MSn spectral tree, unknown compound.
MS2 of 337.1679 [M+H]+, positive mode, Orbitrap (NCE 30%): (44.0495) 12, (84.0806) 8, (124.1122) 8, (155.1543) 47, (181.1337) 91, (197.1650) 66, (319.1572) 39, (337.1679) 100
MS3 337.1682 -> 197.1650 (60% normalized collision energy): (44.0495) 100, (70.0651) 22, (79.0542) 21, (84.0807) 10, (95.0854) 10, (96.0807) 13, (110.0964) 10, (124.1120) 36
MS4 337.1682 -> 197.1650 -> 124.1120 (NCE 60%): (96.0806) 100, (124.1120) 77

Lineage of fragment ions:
C18H26ClN2O2+ -(C7H5ClO)-> C11H21N2O+ -(C3H7NO)-> C8H14N+
FORMULA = C18H25ClN2O2
SMILES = OC(CC(=O)N1CCCC1C1CCCN1C)c1ccc(Cl)cc1
